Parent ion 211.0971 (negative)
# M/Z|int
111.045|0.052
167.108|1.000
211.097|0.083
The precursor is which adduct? [M-H]-. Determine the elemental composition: C11H16O4. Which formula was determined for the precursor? C11H15O4-. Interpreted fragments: 167.108 C10H15O2-, 111.045 C6H7O2-. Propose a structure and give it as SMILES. CC(=CC(=O)O)C=C(C)CC(C)C(=O)O. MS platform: Orbitrap ID-X. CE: stepped or merged NCE 15/20/60.
